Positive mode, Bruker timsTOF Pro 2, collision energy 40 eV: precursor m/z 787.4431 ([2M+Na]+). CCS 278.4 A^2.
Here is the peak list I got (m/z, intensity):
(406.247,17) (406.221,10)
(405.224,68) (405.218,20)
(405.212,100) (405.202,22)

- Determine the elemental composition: C23H30N2O3
